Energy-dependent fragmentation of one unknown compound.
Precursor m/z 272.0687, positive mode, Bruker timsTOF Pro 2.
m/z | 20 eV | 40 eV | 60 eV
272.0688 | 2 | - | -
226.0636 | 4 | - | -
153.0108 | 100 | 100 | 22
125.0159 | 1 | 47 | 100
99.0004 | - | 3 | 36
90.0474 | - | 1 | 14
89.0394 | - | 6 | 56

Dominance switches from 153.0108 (C8H6ClO+) to 125.0159 (C7H6Cl+) across the collision energy range.
Q: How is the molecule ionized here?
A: [M+H]+
Q: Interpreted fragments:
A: 153.0108 C8H6ClO+; 125.0159 C7H6Cl+; 90.0474 C7H6+; 89.0394 C7H5+
Q: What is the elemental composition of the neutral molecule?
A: C12H14ClNO4
Q: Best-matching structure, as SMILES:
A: Cc1ccc(C(=O)NCC(C)(O)C(=O)O)c(Cl)c1
